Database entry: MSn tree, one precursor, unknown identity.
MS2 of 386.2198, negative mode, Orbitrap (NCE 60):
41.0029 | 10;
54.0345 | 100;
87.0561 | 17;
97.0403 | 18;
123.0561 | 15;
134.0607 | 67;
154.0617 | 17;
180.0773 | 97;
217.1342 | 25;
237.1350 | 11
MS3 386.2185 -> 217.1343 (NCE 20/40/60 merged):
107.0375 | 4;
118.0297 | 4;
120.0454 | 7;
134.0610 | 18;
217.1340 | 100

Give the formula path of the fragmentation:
C20H28N5O3- -(C7H11N3O2)-> C13H17N2O-
{"adduct": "[M-H]-", "formula": "C20H29N5O3", "name": "urapidil", "smiles": "COc1ccccc1N1CCN(CCCNc2cc(=O)n(C)c(=O)n2C)CC1"}
